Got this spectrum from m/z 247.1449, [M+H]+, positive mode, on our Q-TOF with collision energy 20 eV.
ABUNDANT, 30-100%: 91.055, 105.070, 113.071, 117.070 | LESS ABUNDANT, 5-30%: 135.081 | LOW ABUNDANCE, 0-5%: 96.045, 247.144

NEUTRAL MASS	246.1368
PRECURSOR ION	C14H19N2O2+
FRAGMENTS	135.081 C9H11O+, 117.070 C9H9+, 113.071 C5H9N2O+, 105.070 C8H9+, 96.045 C5H6NO+, 91.055 C7H7+
DIAGNOSTIC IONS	91.055 = benzyl/tropylium
FORMULA	C14H18N2O2
RDBE	7
GROUPS	alcohol, secondary amine, benzene ring
SMILES	Cc1cc(CNC(CCO)c2ccccc2)no1
NAME	3-{[(5-methyl-1,2-oxazol-3-yl)methyl]amino}-3-phenylpropan-1-ol
